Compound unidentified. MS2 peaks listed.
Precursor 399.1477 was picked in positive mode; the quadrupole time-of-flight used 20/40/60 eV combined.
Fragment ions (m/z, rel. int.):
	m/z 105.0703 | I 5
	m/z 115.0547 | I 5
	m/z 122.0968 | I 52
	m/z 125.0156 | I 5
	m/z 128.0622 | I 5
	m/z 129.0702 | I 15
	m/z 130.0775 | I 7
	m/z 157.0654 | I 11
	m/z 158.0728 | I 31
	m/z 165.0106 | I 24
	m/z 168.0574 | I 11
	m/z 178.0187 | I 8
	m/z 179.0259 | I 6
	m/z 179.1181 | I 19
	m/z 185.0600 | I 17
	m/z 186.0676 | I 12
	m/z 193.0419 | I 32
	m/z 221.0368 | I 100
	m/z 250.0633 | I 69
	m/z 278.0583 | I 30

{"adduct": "[M+H]+", "formula": "C22H23ClN2O3", "smiles": "Cc1cccc(C)c1NC(=O)CNC(=O)C1CC12CCOc1ccc(Cl)cc12"}
